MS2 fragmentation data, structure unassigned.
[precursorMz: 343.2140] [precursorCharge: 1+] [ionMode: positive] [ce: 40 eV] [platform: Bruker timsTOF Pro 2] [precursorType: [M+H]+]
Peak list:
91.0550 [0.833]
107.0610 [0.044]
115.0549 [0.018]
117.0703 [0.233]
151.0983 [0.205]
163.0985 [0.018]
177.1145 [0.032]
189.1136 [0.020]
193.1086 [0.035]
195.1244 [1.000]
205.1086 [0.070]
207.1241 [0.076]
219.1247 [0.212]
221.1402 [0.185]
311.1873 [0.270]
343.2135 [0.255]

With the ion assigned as [M+H]+, the free molecule has mass 343.2140 - 1.0073 = 342.2067.
Within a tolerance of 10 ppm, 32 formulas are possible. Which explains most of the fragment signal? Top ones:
C12H26N10S +1.3 ppm, 92%
C19H26N4O2 +3.4 ppm, 100%
C14H24F2N8 -7.2 ppm, 92%
C12H23FN10O +7.9 ppm, 100%
Candidate C19H26N4O2 preferred (+3.4 ppm, RDBE 9); candidates such as C12H23FN10O achieve the same coverage only with more heteroatom kinds.
Can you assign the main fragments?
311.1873 C18H23N4O+, loss of methanol (CH4O)
219.1247 C11H15N4O+, loss of C8H12O
195.1244 C9H15N4O+, loss of C10H12O
117.0703 C9H9+, loss of C10H18N4O2
91.0550 C7H7+, loss of C12H20N4O2; benzyl/tropylium
Fragment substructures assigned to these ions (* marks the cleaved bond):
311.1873 *CC(Cc1ccccc1)N(C)c1cc(N2CCOCC2)ncn1
195.1244 *N(C)c1cc(N2CCOCC2)ncn1
117.0703 *CC(*)Cc1ccccc1
91.0550 *Cc1ccccc1
It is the C19H26N4O2 compound drawn as COCC(Cc1ccccc1)N(C)c1cc(N2CCOCC2)ncn1.
